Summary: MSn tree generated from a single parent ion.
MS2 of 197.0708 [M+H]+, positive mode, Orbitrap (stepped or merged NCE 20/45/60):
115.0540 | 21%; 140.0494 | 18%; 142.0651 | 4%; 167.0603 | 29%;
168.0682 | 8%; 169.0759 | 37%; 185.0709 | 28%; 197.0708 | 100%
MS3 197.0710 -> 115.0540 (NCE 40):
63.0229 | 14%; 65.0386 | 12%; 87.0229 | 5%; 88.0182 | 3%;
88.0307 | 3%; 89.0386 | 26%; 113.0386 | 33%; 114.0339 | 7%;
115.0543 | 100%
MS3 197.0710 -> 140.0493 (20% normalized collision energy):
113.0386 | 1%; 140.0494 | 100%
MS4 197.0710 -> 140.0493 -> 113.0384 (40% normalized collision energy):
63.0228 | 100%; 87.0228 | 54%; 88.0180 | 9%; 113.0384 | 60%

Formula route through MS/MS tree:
C12H9N2O+ -(C2H3NO)-> C10H6N+ -(CHN)-> C9H5+
1. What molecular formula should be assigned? C12H8N2O
2. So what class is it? Alkaloids and derivatives > Harmala alkaloids
3. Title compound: 9H-pyrido[3,4-b]indole-1-carbaldehyde
4. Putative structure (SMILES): O=Cc1nccc2c1[nH]c1ccccc12
